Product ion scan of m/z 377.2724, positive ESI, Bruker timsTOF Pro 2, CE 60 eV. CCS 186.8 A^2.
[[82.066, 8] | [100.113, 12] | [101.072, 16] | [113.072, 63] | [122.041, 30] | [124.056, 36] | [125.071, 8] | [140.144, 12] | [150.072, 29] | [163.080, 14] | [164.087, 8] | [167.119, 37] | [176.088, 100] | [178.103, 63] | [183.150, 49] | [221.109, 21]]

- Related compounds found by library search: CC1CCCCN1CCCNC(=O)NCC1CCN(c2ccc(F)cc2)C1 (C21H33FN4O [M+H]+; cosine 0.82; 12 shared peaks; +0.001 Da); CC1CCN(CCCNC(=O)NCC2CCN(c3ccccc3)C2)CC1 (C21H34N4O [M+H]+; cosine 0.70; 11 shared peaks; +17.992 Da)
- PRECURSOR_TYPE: [M+H]+
- Neutral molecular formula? C21H33FN4O
- Note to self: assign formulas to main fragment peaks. 183.150 C10H19N2O+; 178.103 C11H13FN+; 176.088 C11H11FN+; 167.119 C9H15N2O+; 150.072 C9H9FN+; 124.056 C7H7FN+; 122.041 C7H5FN+; 113.072 C5H9N2O+
- Predicted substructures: tertiary amine, aniline nitrogen, urea, benzene ring, piperidine, pyrrolidine, aryl fluoride
- State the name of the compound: 3-{[1-(4-fluorophenyl)pyrrolidin-3-yl]methyl}-1-[2-(2-methylpiperidin-1-yl)propyl]urea
- SMILES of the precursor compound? CC1CCCCN1C(C)CNC(=O)NCC1CCN(c2ccc(F)cc2)C1
